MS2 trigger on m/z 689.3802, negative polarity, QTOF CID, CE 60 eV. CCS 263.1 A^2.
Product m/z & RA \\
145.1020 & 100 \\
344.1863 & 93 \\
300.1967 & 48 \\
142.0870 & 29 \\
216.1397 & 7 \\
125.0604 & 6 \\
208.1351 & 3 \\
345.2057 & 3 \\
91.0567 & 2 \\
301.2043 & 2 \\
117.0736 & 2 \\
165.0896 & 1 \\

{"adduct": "[2M-H]-", "formula": "C20H27NO4", "smiles": "O=C(O)c1ccccc1CC1CCN(C(=O)CCC2CCOC2)CC1"}
